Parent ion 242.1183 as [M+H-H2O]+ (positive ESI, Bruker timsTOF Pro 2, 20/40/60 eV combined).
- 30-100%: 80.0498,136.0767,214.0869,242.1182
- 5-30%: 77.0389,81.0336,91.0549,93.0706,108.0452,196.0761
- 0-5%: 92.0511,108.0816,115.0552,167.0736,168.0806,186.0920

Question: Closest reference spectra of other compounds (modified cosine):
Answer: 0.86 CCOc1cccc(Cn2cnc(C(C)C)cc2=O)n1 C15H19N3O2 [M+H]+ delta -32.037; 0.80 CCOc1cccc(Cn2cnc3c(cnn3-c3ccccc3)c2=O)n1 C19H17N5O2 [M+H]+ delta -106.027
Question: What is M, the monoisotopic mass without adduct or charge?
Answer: 259.1208
Question: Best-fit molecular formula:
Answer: C15H17NO3
Question: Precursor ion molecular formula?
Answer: C15H16NO2+
Question: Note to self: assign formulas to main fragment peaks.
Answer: 214.0869 C13H12NO2+; 136.0767 C8H10NO+; 80.0498 C5H6N+
Question: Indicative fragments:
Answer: 91.0549 = benzyl/tropylium; 77.0389 = phenyl
Question: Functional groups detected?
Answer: alcohol, benzene ring, pyridine
Question: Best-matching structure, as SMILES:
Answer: CCOc1cccc(COc2ccccc2CO)n1
